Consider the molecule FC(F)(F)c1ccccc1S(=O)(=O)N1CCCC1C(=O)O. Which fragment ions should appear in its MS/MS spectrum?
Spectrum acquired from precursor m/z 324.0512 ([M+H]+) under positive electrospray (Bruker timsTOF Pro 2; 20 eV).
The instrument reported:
208.988 5; 278.047 100; 280.043 5
